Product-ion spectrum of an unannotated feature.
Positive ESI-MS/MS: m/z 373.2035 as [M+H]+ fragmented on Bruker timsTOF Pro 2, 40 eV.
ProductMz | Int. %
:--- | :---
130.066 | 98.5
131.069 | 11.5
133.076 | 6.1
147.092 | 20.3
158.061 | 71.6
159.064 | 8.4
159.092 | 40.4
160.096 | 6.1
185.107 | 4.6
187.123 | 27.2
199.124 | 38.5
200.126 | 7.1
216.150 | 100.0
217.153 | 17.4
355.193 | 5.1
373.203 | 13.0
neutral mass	372.1950
precursor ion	C23H25N4O+
fragments	216.150 C13H18N3+; 158.061 C10H8NO+; 130.066 C9H8N+
diagnostic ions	130.066 = indolylmethyl (quinolinium)
formula	C23H24N4O
rdbe	14
groups	amide, benzene ring, indole, piperidine, imidazole
smiles	n1c(C2CCCN(C(=O)Cc3c[nH]c4ccccc34)C2)[nH]c2ccc(C)cc12
name	2-(1H-indol-3-yl)-1-[3-(5-methyl-1H-1,3-benzodiazol-2-yl)piperidin-1-yl]ethan-1-one
